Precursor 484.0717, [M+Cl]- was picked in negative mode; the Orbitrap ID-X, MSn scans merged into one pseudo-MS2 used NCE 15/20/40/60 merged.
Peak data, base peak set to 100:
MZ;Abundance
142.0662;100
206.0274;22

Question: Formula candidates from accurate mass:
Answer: C21H18F3N3O3S (+0.4 ppm), C19H21ClN5O4P (+0.7 ppm), C16H21F5NO6P (-0.8 ppm), C24H12FN7O2 (-3.0 ppm), C19H25Cl2NO7 (+3.3 ppm); 146 CHNOPSFCl formulas within 5 ppm
Question: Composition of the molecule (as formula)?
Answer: C21H18F3N3O3S
Question: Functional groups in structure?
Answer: lactam; sulfonamide; benzene ring; pyridine; piperazine; trifluoromethyl
Question: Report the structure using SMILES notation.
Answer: Cc1ccc2ncccc2c1S(=O)(=O)N1CCNC(=O)C1c1ccc(C(F)(F)F)cc1
